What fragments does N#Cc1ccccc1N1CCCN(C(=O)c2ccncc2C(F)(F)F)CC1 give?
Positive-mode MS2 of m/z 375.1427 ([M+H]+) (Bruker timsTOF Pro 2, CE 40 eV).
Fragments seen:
over 30%: 148.0374 [C6H5F3N+],174.0167 [C7H3F3NO+]
5 to 30%: 130.0659,131.0241 [C7H3N2O+],131.0606 [C8H7N2+],145.0768,146.0217 [C6H3F3N+],151.0308 [C7H4FN2O+],157.0756 [C10H9N2+],159.0923,162.0532,172.0891,183.0367 [C8H5F2N2O+],183.0737,200.1188 [C12H14N3+],231.0748 [C10H10F3N2O+]
up to 5%: 171.0921 [C11H11N2+],179.0618 [C9H8FN2O+],199.1111,257.0900 [C12H12F3N2O+]
Collision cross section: 181.6
